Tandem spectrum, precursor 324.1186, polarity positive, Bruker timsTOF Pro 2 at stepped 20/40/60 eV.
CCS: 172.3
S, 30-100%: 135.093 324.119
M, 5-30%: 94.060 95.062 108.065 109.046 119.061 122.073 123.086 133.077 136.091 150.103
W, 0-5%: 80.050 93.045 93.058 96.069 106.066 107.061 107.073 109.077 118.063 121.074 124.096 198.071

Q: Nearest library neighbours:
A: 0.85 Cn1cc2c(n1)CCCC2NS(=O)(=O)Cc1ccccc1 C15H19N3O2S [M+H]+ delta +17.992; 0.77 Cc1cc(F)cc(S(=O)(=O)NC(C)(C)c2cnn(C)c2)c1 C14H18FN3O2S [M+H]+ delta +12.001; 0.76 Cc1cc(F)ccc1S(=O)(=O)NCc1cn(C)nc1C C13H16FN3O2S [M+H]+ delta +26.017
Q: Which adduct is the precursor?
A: [M+H]+
Q: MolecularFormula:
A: C15H18FN3O2S
Q: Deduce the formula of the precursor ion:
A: C15H19FN3O2S+
Q: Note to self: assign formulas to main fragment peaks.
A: 109.046 C7H6F+; 96.069 C5H8N2+
Q: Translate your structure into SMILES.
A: Cn1ncc2c1CCCC2NS(=O)(=O)Cc1ccccc1F
Q: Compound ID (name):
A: 1-(2-fluorophenyl)-N-(1-methyl-4,5,6,7-tetrahydro-1H-indazol-4-yl)methanesulfonamide
